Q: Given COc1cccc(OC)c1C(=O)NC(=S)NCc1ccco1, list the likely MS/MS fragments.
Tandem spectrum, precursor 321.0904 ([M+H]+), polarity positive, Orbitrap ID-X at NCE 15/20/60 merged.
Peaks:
+++, 30-100% | 165.055 [C9H9O3+]
++, 5-30% | 81.033 [C5H5O+]; 122.036 [C7H6O2+]; 150.031 [C8H6O3+]; 168.042
+, 0-5% | 107.013; 182.082 [C9H12NO3+]; 321.092
